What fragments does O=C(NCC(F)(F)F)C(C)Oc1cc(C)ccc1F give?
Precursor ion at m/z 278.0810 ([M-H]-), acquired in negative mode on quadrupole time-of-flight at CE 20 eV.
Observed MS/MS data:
68.9963 9 CF3-
125.0412 100 C7H6FO-
152.0318 2
170.0612 9 C11H8NO-
176.0512 6 C10H7FNO-
186.0539 3
190.0688 8
206.0591 35 C9H8F4N-
210.0741 25 C11H10F2NO-
218.0622 3 C12H9FNO2-
230.0805 11
Ion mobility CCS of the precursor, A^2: 156.5
